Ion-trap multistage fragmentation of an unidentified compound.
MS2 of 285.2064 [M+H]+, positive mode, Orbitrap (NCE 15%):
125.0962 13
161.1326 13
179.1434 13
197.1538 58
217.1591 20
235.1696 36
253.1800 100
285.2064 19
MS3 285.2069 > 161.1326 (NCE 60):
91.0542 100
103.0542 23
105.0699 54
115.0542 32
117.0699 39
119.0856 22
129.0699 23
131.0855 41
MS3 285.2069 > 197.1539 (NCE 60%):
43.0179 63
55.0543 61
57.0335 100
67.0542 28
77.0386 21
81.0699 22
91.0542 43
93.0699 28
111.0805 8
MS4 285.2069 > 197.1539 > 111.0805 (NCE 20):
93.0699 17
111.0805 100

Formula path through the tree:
C16H29O4+ -(C4H12O4)-> C12H17+
C16H29O4+ -(C4H8O2)-> C12H21O2+ -(C5H10O)-> C7H11O+
What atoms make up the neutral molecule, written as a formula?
C16H28O4
Assigned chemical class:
Organoheterocyclic compounds > Oxepanes
Molecular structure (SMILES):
CCCCCCC1OC23OC1CCC2CCC(O)C3O
